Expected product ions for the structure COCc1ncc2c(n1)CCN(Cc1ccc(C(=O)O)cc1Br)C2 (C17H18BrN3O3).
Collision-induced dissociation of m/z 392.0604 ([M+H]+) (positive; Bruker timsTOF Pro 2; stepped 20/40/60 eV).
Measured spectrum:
BIG PEAKS (above 30% of base peak)	392.061 [C17H19BrN3O3+]; 212.955 [C8H6BrO2+]; 184.960 [C7H6BrO+]; 151.087 [C8H11N2O+]; 119.061 [C7H7N2+]
MID-SIZE PEAKS (5-30%)	92.050
SMALL PEAKS (below 5%)	363.034 [C16H16BrN2O3+]; 178.098 [C9H12N3O+]; 134.037; 106.042; 78.047 [C6H6+]
